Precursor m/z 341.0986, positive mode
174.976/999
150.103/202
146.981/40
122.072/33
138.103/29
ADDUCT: [M+H]+
FORMULA: C15H15ClF2N4O
FRAGMENTS: 174.976 C7H2ClF2O+, 146.981 C6H2ClF2+, 122.072 C6H8N3+
RDBE: 9
GROUPS: amide; benzene ring; piperidine; aryl fluoride; aryl chloride
SMILES: Cc1nc(C2CCCCN2C(=O)c2ccc(F)c(Cl)c2F)n[nH]1
INSTRUMENT: Bruker timsTOF Pro 2
COLLISION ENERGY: 40 eV
CCS: 176.6
